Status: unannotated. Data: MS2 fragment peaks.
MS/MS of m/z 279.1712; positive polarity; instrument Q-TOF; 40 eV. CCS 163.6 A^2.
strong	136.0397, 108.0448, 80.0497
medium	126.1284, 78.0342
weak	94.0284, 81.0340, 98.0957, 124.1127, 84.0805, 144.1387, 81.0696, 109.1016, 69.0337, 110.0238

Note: [M+H]+ assumed; M = 279.1712 - 1.0073 = 278.1639 Da.
14 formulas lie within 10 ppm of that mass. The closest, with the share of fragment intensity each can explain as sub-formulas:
C8H22N8OS +0.7 ppm, 60%
C15H22N2O3 +3.2 ppm, 100%
C13H19FN6 -5.7 ppm, 61%
Unlike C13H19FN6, C15H22N2O3 can explain m/z 136.0397, namely as C7H6NO2+.
Best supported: C15H22N2O3, mass error +3.2 ppm, RDBE 6.
The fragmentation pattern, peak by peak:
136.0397 C7H6NO2+, loss of C8H17NO
126.1284 C8H16N+, loss of C7H7NO3
108.0448 C6H6NO+, loss of C9H17NO2
80.0497 C5H6N+, loss of C10H17NO3
78.0342 C5H4N+, loss of C10H19NO3
Cleavage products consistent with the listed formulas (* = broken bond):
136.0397 *C(=O)c1ncoc1C1CC1
126.1284 *CC1(CC)CCCN(*)C1
108.0448 *c1ncoc1C1CC1
Identified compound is [1-(5-cyclopropyl-1,3-oxazole-4-carbonyl)-3-ethylpiperidin-3-yl]methanol; C15H22N2O3; CCC1(CO)CCCN(C(=O)c2ncoc2C2CC2)C1
